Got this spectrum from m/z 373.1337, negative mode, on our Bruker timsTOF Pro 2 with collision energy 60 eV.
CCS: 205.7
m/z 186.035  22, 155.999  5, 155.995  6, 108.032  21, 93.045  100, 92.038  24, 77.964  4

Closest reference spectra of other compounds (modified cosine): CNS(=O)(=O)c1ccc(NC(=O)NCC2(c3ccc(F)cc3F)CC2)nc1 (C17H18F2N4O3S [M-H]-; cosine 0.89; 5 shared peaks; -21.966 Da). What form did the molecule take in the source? [M-H]-. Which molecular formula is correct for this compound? C18H22N4O3S. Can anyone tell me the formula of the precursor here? C18H21N4O3S-. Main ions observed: 155.999 C5H4N2O2S-, 93.045 C5H5N2-, 92.038 C5H4N2-, 77.964 NO2S-. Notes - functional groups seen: sulfonamide; urea; benzene ring; pyridine. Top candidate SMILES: CNS(=O)(=O)c1ccc(NC(=O)NC2(c3ccccc3)CCCC2)nc1.
